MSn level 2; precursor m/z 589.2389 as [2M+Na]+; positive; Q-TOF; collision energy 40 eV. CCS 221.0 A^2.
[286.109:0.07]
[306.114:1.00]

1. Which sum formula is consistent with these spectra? C12H15F2N5O
